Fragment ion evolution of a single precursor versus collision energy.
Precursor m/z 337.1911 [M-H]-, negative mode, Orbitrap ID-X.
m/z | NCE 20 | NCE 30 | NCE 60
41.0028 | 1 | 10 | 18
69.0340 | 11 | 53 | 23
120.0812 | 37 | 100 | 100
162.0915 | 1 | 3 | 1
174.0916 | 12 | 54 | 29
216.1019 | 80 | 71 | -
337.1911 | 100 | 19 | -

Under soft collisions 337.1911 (C21H25N2O2-) leads; under hard collisions 120.0812 (C8H10N-) leads.
Assign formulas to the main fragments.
216.1019 C13H14NO2-, 174.0916 C11H12NO-, 120.0812 C8H10N-, 69.0340 C4H5O-, 41.0028 C2HO-
Which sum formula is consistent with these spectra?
C21H26N2O2
Enter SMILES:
c1(NC(=O)CCCC(=O)Nc2ccc(C)c(C)c2)ccc(C)c(C)c1
